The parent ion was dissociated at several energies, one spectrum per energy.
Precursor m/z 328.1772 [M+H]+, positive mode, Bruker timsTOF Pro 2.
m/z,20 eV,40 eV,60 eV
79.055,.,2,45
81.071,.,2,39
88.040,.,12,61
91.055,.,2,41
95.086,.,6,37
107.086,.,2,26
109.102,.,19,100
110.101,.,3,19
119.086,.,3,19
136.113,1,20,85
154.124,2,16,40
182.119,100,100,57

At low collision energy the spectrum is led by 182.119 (C10H16NO2+); at high energy, 109.102 (C8H13+) takes over.
- Main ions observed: 182.119 C10H16NO2+; 154.124 C9H16NO+; 136.113 C9H14N+; 119.086 C9H11+; 109.102 C8H13+; 107.086 C8H11+; 95.086 C7H11+; 91.055 C7H7+
- Neutral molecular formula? C17H21N5O2
- What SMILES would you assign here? O=C(O)C1CC2CCCCC2N1Cc1nnnn1-c1ccccc1
